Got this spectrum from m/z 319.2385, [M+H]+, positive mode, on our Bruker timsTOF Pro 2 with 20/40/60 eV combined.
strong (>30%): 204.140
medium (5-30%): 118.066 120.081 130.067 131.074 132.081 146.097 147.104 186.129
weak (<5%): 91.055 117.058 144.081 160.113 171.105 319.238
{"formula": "C19H30N2O2", "groups": "alcohol; secondary amine; aniline nitrogen; benzene ring; morpholine", "smiles": "C1(CO)CCCC1NCc1ccccc1N1CC(C)OC(C)C1"}
